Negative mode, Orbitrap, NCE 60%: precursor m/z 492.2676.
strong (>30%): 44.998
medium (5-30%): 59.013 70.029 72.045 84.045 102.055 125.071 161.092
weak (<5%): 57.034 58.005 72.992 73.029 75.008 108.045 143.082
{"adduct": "[M+HCOO]-", "neutral_mass": "447.2693", "precursor_ion": "C20H38N5O9-", "fragments": "161.092 C6H13N2O3-; 125.071 C6H9N2O-; 102.055 C4H8NO2-; 84.045 C4H6NO-; 72.045 C3H6NO-; 70.029 C3H4NO-; 59.013 C2H3O2-; 44.998 CHO2-", "diagnostic_ions": "59.013 = acetate or sugar cross-ring ion", "formula": "C19H37N5O7", "rdbe": "4", "class": "Carbohydrates and carbohydrate conjugates", "np_class": "Carbohydrates > Polyols > Amino cyclitols", "groups": "alcohol; primary amine; secondary amine", "smiles": "CNC1C(O)C(OC2C(N)CC(N)C(OC3OC(CN)=CCC3N)C2O)OCC1(C)O", "name": "sisomicin", "reported_from": "Micromonospora inyonensis"}
